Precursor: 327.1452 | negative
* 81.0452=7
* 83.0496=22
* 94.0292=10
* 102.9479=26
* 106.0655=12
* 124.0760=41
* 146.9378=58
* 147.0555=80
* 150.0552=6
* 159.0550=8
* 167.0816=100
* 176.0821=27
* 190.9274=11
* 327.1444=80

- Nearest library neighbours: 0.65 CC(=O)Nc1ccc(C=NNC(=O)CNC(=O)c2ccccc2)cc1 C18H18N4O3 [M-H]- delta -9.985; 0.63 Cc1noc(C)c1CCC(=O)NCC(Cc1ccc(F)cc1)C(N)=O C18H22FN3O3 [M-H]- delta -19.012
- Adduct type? [M-H]-
- Candidate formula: C17H20N4O3
- How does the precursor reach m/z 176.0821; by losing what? C8H9NO2
- Which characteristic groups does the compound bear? amide, furan, pyrazole
- Resolved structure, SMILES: Cc1noc(C)c1CCC(=O)NCc1ccc(-c2ccnn2C)o1
- MS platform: Orbitrap ID-X
- Energy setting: NCE 30
